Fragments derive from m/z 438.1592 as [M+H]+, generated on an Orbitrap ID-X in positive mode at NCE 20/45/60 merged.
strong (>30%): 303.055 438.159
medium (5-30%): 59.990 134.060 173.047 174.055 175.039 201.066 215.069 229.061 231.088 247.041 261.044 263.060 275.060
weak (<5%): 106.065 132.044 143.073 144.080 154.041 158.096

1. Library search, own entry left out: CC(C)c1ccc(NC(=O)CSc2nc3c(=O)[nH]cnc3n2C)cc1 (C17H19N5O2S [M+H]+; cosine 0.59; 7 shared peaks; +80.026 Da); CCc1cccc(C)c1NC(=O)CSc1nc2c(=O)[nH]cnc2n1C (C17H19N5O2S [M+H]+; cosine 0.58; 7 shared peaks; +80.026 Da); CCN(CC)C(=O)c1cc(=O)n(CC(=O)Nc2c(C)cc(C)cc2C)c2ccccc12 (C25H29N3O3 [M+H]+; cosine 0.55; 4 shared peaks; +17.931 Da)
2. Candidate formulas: C15H33Cl2N3O5S (+0.3 ppm), C22H23N5O3S (-0.5 ppm), C13H25FN9O3PS (-0.8 ppm), C20H28ClF3NO2P (+4.8 ppm); 99 CHNOPSFCl formulas within 5 ppm
3. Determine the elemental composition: C22H23N5O3S
4. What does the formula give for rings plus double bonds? 14
5. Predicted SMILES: COc1cccc2cc(-c3nnc(SCC(=O)Nc4ccccc4C(C)C)n3N)oc12
6. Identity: 2-{[4-amino-5-(7-methoxy-1-benzofuran-2-yl)-4H-1,2,4-triazol-3-yl]sulfanyl}-N-[2-(propan-2-yl)phenyl]acetamide
